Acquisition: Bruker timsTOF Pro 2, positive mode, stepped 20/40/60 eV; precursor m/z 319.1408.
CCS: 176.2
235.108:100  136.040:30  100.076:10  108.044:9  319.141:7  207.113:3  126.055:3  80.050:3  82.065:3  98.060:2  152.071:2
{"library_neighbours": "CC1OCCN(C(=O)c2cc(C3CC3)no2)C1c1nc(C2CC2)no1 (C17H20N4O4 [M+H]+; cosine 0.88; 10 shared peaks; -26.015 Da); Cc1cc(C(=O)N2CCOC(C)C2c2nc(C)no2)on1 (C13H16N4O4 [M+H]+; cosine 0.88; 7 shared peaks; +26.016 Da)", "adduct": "[M+H]+", "formula": "C15H18N4O4", "smiles": "O=C(c1cc(C2CC2)no1)N1CCOC(C)C1c1nc(C)no1"}
